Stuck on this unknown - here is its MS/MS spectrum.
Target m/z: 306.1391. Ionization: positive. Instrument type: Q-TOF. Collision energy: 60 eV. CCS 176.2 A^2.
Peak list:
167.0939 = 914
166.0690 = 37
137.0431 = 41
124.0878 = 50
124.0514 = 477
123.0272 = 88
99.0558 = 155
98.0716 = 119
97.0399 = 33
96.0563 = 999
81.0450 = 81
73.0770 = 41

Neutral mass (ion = [M+H]+): 306.1391 - 1.0073 = 305.1318 Da.
Neutral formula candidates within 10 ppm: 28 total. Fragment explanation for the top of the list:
C11H20FN5O2S -1.1 ppm, 100%
C14H19N5OS +2.6 ppm, 100%
C12H24N3O2PS -2.8 ppm, 100%
C10H19N5O6 -5.6 ppm, 100%
C11H23N5OS2 -8.5 ppm, 100%
No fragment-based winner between C14H19N5OS and C10H19N5O6; C14H19N5OS is assigned (+2.6 ppm, RDBE 8).
Observed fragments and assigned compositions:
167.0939 C7H11N4O+, loss of C7H9NS
124.0514 C5H6N3O+, loss of C9H14N2S
123.0272 C7H7S+, loss of C7H13N5O
99.0558 C4H7N2O+, loss of C10H13N3S
98.0716 C4H8N3+, loss of C10H12N2OS
96.0563 C4H6N3+, loss of C10H14N2OS
81.0450 C4H5N2+, loss of C10H15N3OS
These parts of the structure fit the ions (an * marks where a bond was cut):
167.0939 *CCNC(=O)Nc1cnn(C)c1
124.0514 *C(=O)Nc1cnn(C)c1
123.0272 *CCc1sccc1C*
98.0716 *Nc1cnn(C)c1
Top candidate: 3-(1-methyl-1H-pyrazol-4-yl)-1-(2-{4H,5H,6H,7H-thieno[3,2-c]pyridin-5-yl}ethyl)urea, C14H19N5OS, SMILES N(C(=O)NCCN1CCc2sccc2C1)c1cnn(C)c1
